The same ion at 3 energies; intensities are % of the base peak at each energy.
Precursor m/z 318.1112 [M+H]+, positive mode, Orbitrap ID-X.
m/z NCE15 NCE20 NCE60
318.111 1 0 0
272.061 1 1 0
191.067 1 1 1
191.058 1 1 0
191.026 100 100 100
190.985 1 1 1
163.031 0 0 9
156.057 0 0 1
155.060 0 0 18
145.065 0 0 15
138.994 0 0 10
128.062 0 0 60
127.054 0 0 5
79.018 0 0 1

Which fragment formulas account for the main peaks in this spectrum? 191.026 C11H8ClO+, 145.065 C10H9O+, 128.062 C10H8+
Formula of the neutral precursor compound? C15H16ClN5O
Enter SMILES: CCCn1nnnc1NCc1ccc(-c2ccccc2Cl)o1
